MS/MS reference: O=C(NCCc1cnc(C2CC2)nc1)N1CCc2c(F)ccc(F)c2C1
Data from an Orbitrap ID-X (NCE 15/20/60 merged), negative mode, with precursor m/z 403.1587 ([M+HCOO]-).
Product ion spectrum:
(41.9982, 5) (44.9978, 100) (133.0774, 6) (357.1532, 25)
